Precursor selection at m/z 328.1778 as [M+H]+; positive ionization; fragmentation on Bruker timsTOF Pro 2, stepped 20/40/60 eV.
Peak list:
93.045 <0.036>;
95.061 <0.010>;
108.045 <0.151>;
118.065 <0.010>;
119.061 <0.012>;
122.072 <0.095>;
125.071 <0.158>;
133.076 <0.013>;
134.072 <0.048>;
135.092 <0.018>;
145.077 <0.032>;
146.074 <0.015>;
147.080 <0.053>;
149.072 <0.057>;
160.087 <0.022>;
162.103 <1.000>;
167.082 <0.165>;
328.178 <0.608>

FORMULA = C17H21N5O2
SMILES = CC(=O)NCc1cc(OC2CCN(c3cc(C)ncn3)C2)ccn1
NAME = N-[(4-{[1-(6-methylpyrimidin-4-yl)pyrrolidin-3-yl]oxy}pyridin-2-yl)methyl]acetamide
